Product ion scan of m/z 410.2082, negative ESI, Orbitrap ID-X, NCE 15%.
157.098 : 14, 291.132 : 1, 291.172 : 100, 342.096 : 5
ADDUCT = [M-H]-
FORMULA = C23H29N3O4
FRAGMENTS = 291.172 C16H23N2O3-; 157.098 C7H13N2O2-
SMILES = COc1ccc(CCNC(=O)NC2CCCC(OC(=O)Nc3ccccc3)C2)cc1
